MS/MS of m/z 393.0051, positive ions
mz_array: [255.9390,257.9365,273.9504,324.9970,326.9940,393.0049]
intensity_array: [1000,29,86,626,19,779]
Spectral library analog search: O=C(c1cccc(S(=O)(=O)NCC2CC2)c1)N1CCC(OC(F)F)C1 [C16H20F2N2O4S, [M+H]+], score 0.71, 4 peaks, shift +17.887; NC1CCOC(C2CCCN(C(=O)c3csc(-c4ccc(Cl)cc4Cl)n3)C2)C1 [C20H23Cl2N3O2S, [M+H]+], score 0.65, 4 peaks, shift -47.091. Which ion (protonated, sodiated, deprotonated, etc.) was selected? [M+H]+. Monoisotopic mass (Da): 391.9965. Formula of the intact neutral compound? C15H12Cl2F2N2O2S. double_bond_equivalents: 9. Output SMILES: C1CC(OC(F)F)CN1C(=O)c1csc(-c2ccc(Cl)c(Cl)c2)n1. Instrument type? Bruker timsTOF Pro 2. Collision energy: 20 eV. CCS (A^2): 186.2.
